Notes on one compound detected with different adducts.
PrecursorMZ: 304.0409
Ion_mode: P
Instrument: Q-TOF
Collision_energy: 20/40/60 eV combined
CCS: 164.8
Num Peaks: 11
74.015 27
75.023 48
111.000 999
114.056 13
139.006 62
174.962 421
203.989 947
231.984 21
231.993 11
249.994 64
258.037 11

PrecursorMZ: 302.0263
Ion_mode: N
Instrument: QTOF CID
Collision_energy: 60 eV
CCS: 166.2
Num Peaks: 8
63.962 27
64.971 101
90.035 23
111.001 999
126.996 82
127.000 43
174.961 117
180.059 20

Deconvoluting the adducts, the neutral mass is 303.0336 from 304.0409 as [M+H]+; 303.0336 from 302.0263 as [M-H]-.
Q: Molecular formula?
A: C12H14ClNO4S
Q: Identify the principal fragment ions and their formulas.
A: from the [M+H]+ precursor, 249.994 C8H9ClNO4S+, 203.989 C7H7ClNO2S+, 174.962 C6H4ClO2S+, 111.000 C6H4Cl+, 75.023 C6H3+
Q: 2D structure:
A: c1ccc(Cl)cc1S(=O)(=O)N(CC(=O)O)CC1CC1
